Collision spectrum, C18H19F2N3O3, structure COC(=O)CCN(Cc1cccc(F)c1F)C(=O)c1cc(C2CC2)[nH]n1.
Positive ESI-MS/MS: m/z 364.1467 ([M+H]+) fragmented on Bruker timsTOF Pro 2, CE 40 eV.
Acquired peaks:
s, above 30% of base peak: 127.036 [C7H5F2+]	135.056
m, 5-30%: 77.040	156.063 [C8H8F2N+]	261.085 [C14H11F2N2O+]
w, below 5%: 230.099 [C11H14F2NO2+]
